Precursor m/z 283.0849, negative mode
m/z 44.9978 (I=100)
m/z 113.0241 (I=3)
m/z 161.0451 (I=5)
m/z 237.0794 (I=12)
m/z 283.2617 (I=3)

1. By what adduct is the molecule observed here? [M+HCOO]-
2. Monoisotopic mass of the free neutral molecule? 238.0875
3. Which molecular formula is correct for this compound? C9H18O5S
4. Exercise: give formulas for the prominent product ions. 237.0794 C9H17O5S-; 161.0451 C6H9O5-
5. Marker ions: 113.0241 = hexuronic-acid or hexose ring fragment
6. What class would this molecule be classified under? Organic oxygen compounds > Organooxygen compounds > Carbohydrates and carbohydrate conjugates
7. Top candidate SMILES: OC1C(O)C(CO)OC(SC(C)C)C1O
8. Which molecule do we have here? IPTG
9. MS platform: Orbitrap ID-X
10. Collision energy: NCE 15/20/60 merged
